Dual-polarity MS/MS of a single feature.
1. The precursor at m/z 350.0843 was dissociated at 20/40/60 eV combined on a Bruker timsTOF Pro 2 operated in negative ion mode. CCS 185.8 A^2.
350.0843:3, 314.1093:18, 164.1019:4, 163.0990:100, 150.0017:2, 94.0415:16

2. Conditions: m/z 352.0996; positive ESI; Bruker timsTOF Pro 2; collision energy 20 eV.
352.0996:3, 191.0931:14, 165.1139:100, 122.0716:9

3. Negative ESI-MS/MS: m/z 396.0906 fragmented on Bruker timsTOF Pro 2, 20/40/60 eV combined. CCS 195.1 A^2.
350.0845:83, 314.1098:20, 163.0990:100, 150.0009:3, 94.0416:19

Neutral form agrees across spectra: 351.0916 from 350.0843 as [M-H]-; 351.0923 from 352.0996 as [M+H]+; 351.0924 from 396.0906 as [M+HCOO]-.
formula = C15H18ClN5OS
fragments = from the [M-H]- precursor, 314.1093 C15H16N5OS-; 163.0990 C8H11N4-; 94.0415 C4H4N3-
smiles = O=C(NCCc1ccc(Cl)s1)N1CCN(c2cnccn2)CC1
